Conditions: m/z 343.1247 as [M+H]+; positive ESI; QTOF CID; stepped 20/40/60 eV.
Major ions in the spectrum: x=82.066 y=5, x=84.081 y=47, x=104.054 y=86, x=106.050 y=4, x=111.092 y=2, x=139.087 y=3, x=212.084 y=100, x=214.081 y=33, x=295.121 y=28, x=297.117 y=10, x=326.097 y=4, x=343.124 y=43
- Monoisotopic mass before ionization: 342.1169
- Determine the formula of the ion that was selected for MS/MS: C16H24ClN2O2S+
- Identify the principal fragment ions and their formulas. 326.097 C16H21ClNO2S+, 295.121 C15H20ClN2O2+, 212.084 C11H15ClNO+, 139.087 C7H11N2O+, 104.054 C4H10NS+, 84.081 C5H10N+, 82.066 C5H8N+
- m/z 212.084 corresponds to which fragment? C11H15ClNO+
- Determine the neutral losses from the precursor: H3N (ammonia) to 326.097, CH4S (methanethiol) to 295.121
- Any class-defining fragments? 84.081 = tetrahydropyridinium (piperidine type)
- Which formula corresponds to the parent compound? C16H23ClN2O2S
- Double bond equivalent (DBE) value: 6
- functional_groups: amide, primary amine, thioether, benzene ring, piperidine, aryl chloride
- Any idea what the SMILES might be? CSCCC(N)C(=O)N1CCC(Oc2ccccc2Cl)CC1
